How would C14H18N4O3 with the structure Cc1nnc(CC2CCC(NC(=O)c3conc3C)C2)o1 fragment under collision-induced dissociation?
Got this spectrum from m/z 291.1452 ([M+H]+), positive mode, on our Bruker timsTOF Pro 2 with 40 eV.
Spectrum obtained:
(67.0545 2)
(79.0547 3)
(81.0706 5)
(82.0291 100)
(84.0448 2)
(99.0555 64)
(110.0240 74)
(123.0927 5)
(126.0916 13)
(127.0505 4)
(165.1026 67)
(182.1288 6)
Collision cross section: 166.8
